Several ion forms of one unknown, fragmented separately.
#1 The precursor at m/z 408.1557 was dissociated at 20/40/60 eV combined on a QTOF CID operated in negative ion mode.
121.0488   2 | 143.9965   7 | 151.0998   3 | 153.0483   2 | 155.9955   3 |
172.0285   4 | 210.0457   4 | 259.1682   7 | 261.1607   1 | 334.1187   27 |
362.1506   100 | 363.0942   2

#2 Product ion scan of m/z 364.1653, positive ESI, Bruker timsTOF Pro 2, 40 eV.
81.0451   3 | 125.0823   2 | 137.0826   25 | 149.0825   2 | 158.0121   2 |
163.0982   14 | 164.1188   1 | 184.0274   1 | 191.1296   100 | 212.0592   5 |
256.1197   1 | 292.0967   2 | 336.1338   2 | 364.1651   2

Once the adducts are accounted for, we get 363.1575 from 408.1557 as [M+HCOO]-, 363.1580 from 364.1653 as [M+H]+.
{"formula": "C16H22ClN7O", "fragments": "from the [M+HCOO]- precursor, 362.1506 C16H21ClN7O-, 334.1187 C14H17ClN7O-, 210.0457 C9H9ClN3O-, 172.0285 C6H7ClN3O-, 143.9965 C4H3ClN3O-", "smiles": "CCOc1nc(NCC2CCCN2c2cc(NC)ncn2)ncc1Cl", "name": "5-chloro-4-ethoxy-N-({1-[6-(methylamino)pyrimidin-4-yl]pyrrolidin-2-yl}methyl)pyrimidin-2-amine"}
